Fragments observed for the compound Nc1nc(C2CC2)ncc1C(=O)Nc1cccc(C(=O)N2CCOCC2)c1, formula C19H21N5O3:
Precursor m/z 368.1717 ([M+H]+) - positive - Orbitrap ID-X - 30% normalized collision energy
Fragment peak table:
134.0711:68[C7H8N3+] 162.0659:999[C8H8N3O+] 214.0609:50 281.1031:378[C15H13N4O2+] 368.1706:118[C19H22N5O3+]
